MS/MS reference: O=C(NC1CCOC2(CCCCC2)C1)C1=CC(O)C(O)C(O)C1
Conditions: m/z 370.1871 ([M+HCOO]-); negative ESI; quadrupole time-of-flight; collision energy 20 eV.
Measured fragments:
370.1860 : 100;
324.1805 : 57 <C17H26NO5->;
306.1710 : 51 <C17H24NO4->;
288.1604 : 19 <C17H22NO3->;
111.0453 : 10 <C6H7O2->;
278.1767 : 10 <C16H24NO3->;
250.1448 : 4 <C14H20NO3->
CCS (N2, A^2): 192.3
